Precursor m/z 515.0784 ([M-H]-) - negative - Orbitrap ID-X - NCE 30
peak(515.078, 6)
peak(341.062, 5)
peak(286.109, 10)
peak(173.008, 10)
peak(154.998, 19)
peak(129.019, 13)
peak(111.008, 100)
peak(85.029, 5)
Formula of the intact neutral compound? C20H23BCl2N2O9
Annotated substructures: carboxylic acid, lactone, amide, benzene ring, aryl chloride
Can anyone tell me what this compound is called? Ixazomib
Any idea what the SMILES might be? CC(C)CC(NC(=O)CNC(=O)c1cc(Cl)ccc1Cl)B1OC(=O)C(CC(=O)O)(CC(=O)O)O1
